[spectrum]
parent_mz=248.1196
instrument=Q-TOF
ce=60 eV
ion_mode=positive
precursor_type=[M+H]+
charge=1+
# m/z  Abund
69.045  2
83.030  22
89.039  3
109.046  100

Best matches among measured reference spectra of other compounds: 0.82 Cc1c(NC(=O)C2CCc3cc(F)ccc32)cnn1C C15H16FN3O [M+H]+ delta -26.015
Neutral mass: 247.1121
Formula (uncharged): C13H14FN3O
Deduced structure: n1ccn(CCNC(=O)Cc2ccccc2F)c1
